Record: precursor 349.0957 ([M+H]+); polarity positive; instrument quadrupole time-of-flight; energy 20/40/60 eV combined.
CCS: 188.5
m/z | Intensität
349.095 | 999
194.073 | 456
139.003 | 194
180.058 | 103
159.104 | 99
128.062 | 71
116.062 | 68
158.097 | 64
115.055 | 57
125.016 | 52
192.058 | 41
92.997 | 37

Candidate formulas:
C10H17ClN8O2S (+0.2 ppm), C17H17ClN2O4 (+2.1 ppm), C9H22FN4O3PS2 (+8.4 ppm), C13H19ClFN4O2P (-9.8 ppm); 109 CHNOPSFCl formulas within 10 ppm
Formula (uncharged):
C17H17ClN2O4
Looking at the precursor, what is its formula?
C17H18ClN2O4+
Hydrogen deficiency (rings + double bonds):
10
What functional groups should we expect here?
carboxylic acid, amide, tertiary amine, benzene ring, pyrrolidine, furan, aryl chloride
Canonical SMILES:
CN1CCC(NC(=O)c2cc(C(=O)O)co2)C1c1ccc(Cl)cc1
